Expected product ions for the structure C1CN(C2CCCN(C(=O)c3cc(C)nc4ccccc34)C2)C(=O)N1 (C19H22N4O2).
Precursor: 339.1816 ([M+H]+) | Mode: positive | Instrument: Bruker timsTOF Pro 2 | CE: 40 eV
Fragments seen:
115.0545 4
142.0657 100 C10H8N+
144.0809 9 C10H10N+
170.0606 91 C11H8NO+
253.1345 6 C16H17N2O+
339.1821 10 C19H23N4O2+
